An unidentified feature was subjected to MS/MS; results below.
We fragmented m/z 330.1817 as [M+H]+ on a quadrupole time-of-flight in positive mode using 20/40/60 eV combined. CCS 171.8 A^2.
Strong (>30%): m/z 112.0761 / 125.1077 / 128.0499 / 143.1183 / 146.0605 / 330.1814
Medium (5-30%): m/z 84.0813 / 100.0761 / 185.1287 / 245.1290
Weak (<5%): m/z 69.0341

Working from [M+H]+: M = 330.1817 - 1.0073 = 329.1744 Da.
Got 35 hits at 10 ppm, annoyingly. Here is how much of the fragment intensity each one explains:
C18H23N3O3 +1.5 ppm, 100%
C12H24N7O2P +4.6 ppm, 88%
C11H20FN9O2 +6.1 ppm, 88%
C14H19N9O +9.6 ppm, 94%
With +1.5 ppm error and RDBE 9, C18H23N3O3 fits the fragments better than the alternatives.
Subformula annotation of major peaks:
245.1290 C14H17N2O2+, loss of C4H7NO
185.1287 C9H17N2O2+, loss of C9H7NO
146.0605 C9H8NO+, loss of C9H16N2O2
143.1183 C7H15N2O+, loss of C11H9NO2
128.0499 C9H6N+, loss of C9H18N2O3
125.1077 C7H13N2+, loss of C11H11NO3
112.0761 C6H10NO+, loss of C12H14N2O2
100.0761 C5H10NO+, loss of C13H14N2O2
84.0813 C5H10N+, loss of C13H14N2O3
Substructure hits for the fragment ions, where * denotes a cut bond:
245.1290 *CCN(C)C(=O)CC1CC(=O)Nc2ccccc21
185.1287 *CC(=O)N(C)CCN1CCCC1=O
146.0605 *C1CC(=O)Nc2ccccc21
143.1183 *N(C)CCN1CCCC1=O
Confirmed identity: N-methyl-2-(2-oxo-1,2,3,4-tetrahydroquinolin-4-yl)-N-[2-(2-oxopyrrolidin-1-yl)ethyl]acetamide, C18H23N3O3, CN(CCN1CCCC1=O)C(=O)CC1CC(=O)Nc2ccccc21
